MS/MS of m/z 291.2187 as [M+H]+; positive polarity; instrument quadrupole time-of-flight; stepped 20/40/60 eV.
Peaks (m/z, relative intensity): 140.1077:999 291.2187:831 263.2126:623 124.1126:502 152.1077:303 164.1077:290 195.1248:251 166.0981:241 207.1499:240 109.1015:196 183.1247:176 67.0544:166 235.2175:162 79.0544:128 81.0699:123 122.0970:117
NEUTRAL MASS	290.2107
PRECURSOR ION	C16H27N4O+
FRAGMENTS	152.1077 C9H14NO+, 140.1077 C8H14NO+, 124.1126 C8H14N+
FORMULA	C16H26N4O
RDBE	6
GROUPS	amide, pyrrolidine
SMILES	C(Cn1cc(C(=O)N2CCC3CCCCC32)nn1)C(C)C
